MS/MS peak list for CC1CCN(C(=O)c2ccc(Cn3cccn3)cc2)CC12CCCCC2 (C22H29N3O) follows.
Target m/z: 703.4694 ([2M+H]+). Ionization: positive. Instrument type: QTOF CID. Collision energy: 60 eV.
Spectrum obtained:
#m/z (Th)|RelativeIntensity
91.0547|7
119.0498|2
166.1595|12
256.2064|26
284.2016|100
352.2388|24
